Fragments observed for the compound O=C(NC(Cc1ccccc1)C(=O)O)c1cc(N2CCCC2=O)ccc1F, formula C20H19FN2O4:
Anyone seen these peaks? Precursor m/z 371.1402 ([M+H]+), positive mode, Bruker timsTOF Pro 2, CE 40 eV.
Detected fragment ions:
150.036	5	C8H5FNO+
178.067	21	C10H9FNO+
206.062	100	C11H9FNO2+
Collision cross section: 184.5
